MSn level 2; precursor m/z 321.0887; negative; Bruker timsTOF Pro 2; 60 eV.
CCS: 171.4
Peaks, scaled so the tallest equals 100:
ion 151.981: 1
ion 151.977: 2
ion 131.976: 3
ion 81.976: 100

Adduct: [M-H]-. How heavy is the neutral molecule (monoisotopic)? 322.0963. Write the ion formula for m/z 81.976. C3NS-. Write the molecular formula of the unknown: C13H17F3N2O2S. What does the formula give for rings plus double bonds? 5. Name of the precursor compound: 2-(oxolan-2-yl)-N-{1-[4-(trifluoromethyl)-1,3-thiazol-2-yl]propyl}acetamide. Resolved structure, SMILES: CCC(NC(=O)CC1CCCO1)c1nc(C(F)(F)F)cs1.
